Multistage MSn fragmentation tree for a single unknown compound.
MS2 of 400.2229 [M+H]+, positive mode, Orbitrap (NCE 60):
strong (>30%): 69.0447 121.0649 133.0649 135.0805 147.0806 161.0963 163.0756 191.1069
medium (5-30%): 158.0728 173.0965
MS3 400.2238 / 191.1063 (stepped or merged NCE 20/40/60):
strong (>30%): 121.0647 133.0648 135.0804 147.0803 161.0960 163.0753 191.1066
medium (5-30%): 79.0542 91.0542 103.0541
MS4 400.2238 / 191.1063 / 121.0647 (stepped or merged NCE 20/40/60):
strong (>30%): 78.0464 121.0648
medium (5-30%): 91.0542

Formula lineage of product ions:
C22H30N3O4+, minus C10H15N3O2 gives C12H15O2+, minus C4H6O gives C8H9O+
Empirical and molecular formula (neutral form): C22H29N3O4. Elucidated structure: COc1ccc(C2(C(=O)NC3CC(Cn4ccnc4)CC3O)CCOCC2)cc1.
